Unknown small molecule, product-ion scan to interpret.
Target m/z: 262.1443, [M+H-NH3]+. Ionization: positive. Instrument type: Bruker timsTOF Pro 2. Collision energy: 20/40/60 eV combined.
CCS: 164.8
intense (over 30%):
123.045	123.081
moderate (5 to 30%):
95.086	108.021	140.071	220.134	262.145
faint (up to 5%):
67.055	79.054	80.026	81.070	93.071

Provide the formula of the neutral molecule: C15H22N2O3
Which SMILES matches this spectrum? CCc1occc1C(=O)NC1(CC(N)=O)CCCCC1
